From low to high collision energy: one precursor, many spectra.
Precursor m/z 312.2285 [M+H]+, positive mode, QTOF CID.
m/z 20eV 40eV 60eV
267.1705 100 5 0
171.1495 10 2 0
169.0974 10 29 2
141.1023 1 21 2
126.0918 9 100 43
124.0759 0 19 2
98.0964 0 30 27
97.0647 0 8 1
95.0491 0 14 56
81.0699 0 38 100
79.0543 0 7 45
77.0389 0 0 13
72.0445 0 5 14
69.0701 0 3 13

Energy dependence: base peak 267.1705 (C14H23N2O3+) at low CE -> 81.0699 (C6H9+) at high CE.
Main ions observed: 267.1705 C14H23N2O3+, 171.1495 C9H19N2O+, 169.0974 C8H13N2O2+, 141.1023 C7H13N2O+, 126.0918 C7H12NO+, 124.0759 C7H10NO+, 98.0964 C6H12N+, 95.0491 C6H7O+. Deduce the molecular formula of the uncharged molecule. C16H29N3O3. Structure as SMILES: CN(C)C(=O)C1(CNC(=O)NC2(CO)CCCC2)CCCC1.
